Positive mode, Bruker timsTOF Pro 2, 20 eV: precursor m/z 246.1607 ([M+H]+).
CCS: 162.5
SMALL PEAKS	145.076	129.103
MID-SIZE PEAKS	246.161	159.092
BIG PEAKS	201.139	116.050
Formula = C14H19N3O
Precursor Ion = C14H20N3O+
Groups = amide, tertiary amine, nitrile, benzene ring
Smiles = CCCCN(CC(N)=O)Cc1ccc(C#N)cc1
